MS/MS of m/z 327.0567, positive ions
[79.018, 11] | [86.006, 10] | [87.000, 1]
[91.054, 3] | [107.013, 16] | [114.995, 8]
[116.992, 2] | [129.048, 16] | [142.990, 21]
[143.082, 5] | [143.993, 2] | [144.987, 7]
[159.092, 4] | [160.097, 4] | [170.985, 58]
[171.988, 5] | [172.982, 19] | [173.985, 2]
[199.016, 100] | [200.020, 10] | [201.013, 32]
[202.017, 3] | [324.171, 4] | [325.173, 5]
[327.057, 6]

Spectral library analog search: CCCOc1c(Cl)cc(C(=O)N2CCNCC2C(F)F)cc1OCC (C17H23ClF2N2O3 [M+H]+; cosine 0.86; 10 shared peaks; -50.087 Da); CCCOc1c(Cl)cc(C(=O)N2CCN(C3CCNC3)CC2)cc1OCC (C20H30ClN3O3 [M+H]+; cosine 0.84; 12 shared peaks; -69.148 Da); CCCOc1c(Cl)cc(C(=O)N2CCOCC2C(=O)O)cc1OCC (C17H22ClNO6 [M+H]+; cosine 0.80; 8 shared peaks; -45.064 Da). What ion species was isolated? [M+H]+. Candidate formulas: C14H15ClN2O3S (+0.7 ppm), C18H12FO3P (-4.2 ppm), C10H14ClF2N4O2P (-5.1 ppm), C9H15N2O9P (-6.4 ppm); 102 CHNOPSFCl formulas within 10 ppm. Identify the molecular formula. C14H15ClN2O3S. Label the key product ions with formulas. 199.016 C9H8ClO3+, 170.985 C7H4ClO3+, 142.990 C6H4ClO2+, 129.048 C5H9N2S+, 107.013 C6H3O2+. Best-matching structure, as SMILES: CCOc1cc(C(=O)N(C)Cc2nccs2)cc(Cl)c1O. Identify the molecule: 3-chloro-5-ethoxy-4-hydroxy-N-methyl-N-[(1,3-thiazol-2-yl)methyl]benzamide. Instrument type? Bruker timsTOF Pro 2. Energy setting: stepped 20/40/60 eV. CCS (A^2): 177.5.
